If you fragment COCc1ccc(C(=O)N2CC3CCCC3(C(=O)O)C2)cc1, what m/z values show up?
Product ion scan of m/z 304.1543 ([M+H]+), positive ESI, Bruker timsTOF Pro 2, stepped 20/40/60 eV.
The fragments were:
+++, over 30%: [89.0392 [C7H5+]; 149.0611 [C9H9O2+]]
++, 5 to 30%: [258.1498 [C16H20NO2+]; 304.1549 [C17H22NO4+]]
+, up to 5%: [110.0972 [C7H12N+]; 121.0658 [C8H9O+]; 138.0925 [C8H12NO+]; 286.1449 [C17H20NO3+]]
Ion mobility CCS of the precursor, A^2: 173.9
